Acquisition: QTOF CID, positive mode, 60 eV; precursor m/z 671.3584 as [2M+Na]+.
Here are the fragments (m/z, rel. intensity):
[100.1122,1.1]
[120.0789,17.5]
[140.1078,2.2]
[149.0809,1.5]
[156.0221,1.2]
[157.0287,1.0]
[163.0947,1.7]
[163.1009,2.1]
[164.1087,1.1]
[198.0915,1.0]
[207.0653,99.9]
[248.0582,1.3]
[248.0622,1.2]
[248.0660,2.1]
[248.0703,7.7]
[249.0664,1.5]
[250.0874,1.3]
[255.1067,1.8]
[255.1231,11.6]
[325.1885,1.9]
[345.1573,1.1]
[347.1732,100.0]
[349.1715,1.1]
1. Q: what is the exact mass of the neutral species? 324.1838
2. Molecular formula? C20H24N2O2
3. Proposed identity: 1-(4-methylpiperidin-1-yl)-2-[4-(phenylamino)phenoxy]ethan-1-one
4. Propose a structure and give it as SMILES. CC1CCN(C(=O)COc2ccc(Nc3ccccc3)cc2)CC1
